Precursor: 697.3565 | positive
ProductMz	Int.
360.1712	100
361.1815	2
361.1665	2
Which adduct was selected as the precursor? [2M+Na]+. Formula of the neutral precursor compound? C17H27N3O2S. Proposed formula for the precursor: C34H54N6NaO4S2+. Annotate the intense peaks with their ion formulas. 360.1712 C17H27N3NaO2S+. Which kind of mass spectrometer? Bruker timsTOF Pro 2. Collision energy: 20/40/60 eV combined. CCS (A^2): 277.3.
